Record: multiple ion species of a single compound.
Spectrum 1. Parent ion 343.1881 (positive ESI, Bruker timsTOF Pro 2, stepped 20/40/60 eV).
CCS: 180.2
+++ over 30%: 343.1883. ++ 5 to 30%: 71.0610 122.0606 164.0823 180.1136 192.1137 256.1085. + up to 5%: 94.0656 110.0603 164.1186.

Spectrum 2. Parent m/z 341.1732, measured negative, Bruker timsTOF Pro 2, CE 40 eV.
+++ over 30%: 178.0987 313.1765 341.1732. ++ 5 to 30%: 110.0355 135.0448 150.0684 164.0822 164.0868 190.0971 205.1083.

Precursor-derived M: 342.1808 from 343.1881 as [M+H]+; 342.1805 from 341.1732 as [M-H]-.
Proposed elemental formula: C17H22N6O2. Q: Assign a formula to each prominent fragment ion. from the [M-H]- precursor, 313.1765 C16H21N6O-; 205.1083 C10H13N4O-; 178.0987 C9H12N3O-; 164.0822 C8H10N3O-; 150.0684 C7H8N3O-. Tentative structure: O=c1c(N2CCC(c3cc(O)nc(N(C)C)n3)C2)nccn1C1CC1.
